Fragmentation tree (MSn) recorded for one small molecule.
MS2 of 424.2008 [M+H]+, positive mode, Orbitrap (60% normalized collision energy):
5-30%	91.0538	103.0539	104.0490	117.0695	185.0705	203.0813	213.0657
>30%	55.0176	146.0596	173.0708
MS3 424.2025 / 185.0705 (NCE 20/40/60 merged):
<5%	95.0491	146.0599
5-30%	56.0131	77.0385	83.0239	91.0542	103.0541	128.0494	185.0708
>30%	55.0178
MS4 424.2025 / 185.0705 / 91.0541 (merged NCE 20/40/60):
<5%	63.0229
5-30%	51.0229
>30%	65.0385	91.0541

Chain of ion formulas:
C27H26N3O2+, minus C16H17NO gives C11H9N2O+, minus C4H2N2O gives C7H7+
1. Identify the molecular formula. C27H25N3O2
2. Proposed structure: O=C(Cn1cnc(-c2ccccc2)cc1=O)NCCC(c1ccccc1)c1ccccc1
